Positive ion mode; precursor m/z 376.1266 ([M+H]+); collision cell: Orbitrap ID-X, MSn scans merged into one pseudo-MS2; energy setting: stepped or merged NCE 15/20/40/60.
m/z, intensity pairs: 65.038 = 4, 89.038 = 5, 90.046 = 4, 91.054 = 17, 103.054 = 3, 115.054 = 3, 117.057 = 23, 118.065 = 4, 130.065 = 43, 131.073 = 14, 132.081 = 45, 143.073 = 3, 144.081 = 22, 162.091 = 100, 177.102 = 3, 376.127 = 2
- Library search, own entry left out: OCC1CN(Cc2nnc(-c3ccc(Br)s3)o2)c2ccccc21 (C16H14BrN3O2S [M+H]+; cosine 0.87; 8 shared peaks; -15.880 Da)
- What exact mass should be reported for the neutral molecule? 375.1195
- Suggest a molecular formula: C19H16F3N3O2
- Can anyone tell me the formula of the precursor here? C19H17F3N3O2+
- Diagnostic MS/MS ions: 91.054 = benzyl/tropylium
- Any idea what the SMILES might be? c1ccc(C(F)(F)F)cc1-c1noc(CN2CC(CO)c3ccccc32)n1
